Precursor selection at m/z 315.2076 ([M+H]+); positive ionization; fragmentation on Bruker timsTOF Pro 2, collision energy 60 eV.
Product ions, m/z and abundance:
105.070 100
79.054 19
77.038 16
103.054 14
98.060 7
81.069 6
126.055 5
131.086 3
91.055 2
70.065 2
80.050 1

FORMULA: C19H26N2O2
SMILES: Cc1cccc(C2(CNC(=O)C3CCNC(=O)C3)CCCC2)c1
